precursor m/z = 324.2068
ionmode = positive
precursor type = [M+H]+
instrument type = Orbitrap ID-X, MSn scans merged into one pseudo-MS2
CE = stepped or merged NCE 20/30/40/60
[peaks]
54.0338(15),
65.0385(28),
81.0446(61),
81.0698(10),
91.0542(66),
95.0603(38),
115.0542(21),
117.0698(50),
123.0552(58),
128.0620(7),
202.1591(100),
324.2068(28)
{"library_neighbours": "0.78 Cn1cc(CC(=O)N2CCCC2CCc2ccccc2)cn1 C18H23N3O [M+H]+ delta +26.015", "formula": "C20H25N3O", "fragments": "202.1591 C14H20N+; 91.0542 C7H7+; 81.0446 C4H5N2+", "diagnostic_ions": "91.0542 = benzyl/tropylium", "smiles": "O=C(CCc1ncc[nH]1)N1C2CCC1CC(Cc1ccccc1)C2"}
